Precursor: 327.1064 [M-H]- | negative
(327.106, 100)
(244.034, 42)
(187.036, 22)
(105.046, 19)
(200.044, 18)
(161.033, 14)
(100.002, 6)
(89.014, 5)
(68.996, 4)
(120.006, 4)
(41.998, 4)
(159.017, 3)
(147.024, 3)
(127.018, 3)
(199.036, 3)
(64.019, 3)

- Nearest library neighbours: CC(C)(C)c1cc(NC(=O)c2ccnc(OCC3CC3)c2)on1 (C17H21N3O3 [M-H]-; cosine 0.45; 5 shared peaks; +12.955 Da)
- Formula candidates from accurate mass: C17H14F2N4O (+0.3 ppm), C12H12N10O2 (-2.4 ppm), C11H24N2O5S2 (+3.1 ppm), C14H15F3N4O2 (-3.2 ppm), C10H21ClN4O6 (-3.9 ppm); 30 CHNOPSFCl formulas within 5 ppm
- Assigned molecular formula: C14H15F3N4O2
- Major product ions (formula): 161.033 C6H4F3N2-; 159.017 C6H2F3N2-; 105.046 C6H5N2-; 89.014 C5HN2-; 68.996 CF3-; 41.998 CNO-
- Best-matching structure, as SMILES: Cc1nc(C(=O)Nc2cc(C(C)(C)C)no2)cc(C(F)(F)F)n1
- Instrument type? Orbitrap ID-X, MSn scans merged into one pseudo-MS2
- Which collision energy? stepped or merged NCE 20/40/45/60
